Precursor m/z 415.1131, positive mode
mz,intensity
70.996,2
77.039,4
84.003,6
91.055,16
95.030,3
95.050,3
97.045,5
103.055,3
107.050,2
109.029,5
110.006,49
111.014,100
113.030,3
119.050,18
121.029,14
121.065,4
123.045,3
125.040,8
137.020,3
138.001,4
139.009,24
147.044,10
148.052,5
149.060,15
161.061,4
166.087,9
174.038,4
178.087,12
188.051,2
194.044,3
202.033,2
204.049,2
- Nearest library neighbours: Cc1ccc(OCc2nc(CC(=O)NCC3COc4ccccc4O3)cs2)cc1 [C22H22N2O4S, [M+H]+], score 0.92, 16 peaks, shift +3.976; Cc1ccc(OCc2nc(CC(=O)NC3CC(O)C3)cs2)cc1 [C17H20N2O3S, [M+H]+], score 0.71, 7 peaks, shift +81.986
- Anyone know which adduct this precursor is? [M+H]+
- So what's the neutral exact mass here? 414.1050
- Formulas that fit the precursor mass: C21H19FN2O4S (+2.1 ppm), C18H23O9P (-5.2 ppm), C18H15FN6O5 (-7.2 ppm), C9H23Cl2F2N8O2P (+7.6 ppm); 235 CHNOPSFCl formulas within 10 ppm
- From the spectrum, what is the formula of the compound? C21H19FN2O4S
- Elucidated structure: O=C(Cc1csc(COc2ccc(F)cc2)n1)NCC1COc2ccccc2O1
- Instrument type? Bruker timsTOF Pro 2
- Which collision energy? 60 eV
- CCS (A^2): 192.5
